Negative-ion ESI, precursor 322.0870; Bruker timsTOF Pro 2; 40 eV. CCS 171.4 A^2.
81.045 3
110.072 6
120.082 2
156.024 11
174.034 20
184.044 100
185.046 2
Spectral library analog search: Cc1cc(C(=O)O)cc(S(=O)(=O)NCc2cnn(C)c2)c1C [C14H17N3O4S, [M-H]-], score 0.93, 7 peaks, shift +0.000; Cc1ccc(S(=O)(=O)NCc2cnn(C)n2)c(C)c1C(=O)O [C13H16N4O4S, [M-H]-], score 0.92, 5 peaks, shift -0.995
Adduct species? [M-H]-
Formula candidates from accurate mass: C8H16F3N3O7 (+0.7 ppm), C14H17N3O4S (+0.9 ppm), C10H21F3NO3PS (+3.4 ppm), C12H20ClFN3O2P (-7.1 ppm); 64 CHNOPSFCl formulas within 10 ppm
Determine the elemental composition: C14H17N3O4S
Annotated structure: Cn1cc(CNS(=O)(=O)c2cc(C(=O)O)ccc2CC)cn1
Name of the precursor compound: 4-ethyl-3-{[(1-methyl-1H-pyrazol-4-yl)methyl]sulfamoyl}benzoic acid
